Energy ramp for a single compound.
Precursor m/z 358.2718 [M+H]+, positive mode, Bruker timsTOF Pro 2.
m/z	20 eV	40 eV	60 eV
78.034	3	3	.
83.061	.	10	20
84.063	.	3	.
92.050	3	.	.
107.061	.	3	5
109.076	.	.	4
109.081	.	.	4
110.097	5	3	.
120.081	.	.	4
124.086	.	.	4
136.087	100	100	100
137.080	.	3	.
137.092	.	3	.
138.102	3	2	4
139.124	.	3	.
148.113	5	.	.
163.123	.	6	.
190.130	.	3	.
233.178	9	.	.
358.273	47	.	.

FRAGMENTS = 136.087 C7H10N3+, 83.061 C4H7N2+
FORMULA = C19H31N7
SMILES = CN(Cc1cnc(N(C)C)nc1)CC1CCCN(C)C1c1cncn1C
